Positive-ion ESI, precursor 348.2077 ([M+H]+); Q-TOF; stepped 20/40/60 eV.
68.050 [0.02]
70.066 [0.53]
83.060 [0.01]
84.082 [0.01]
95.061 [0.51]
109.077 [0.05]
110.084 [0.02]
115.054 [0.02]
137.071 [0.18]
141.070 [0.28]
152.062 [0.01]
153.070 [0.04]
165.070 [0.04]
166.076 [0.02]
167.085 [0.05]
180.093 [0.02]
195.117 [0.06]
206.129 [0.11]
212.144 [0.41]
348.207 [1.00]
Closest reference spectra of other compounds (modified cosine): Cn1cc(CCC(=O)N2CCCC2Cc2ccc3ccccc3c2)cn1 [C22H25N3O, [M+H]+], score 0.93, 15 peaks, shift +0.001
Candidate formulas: C14H27ClFN7 (+1.1 ppm), C19H26FN3O2 (-1.4 ppm), C22H25N3O (+1.9 ppm), C17H31FNO3P (-6.1 ppm), C16H30ClN3O3 (+8.2 ppm); 26 CHNOPSFCl formulas within 10 ppm
Formula: C22H25N3O
Annotate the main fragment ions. 212.144 C15H18N+, 141.070 C11H9+, 137.071 C7H9N2O+, 95.061 C5H7N2+, 70.066 C4H8N+
Name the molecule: 3-(1-methyl-1H-pyrazol-4-yl)-1-{2-[(naphthalen-1-yl)methyl]pyrrolidin-1-yl}propan-1-one
Proposed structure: Cn1cc(CCC(=O)N2CCCC2Cc2cccc3ccccc23)cn1
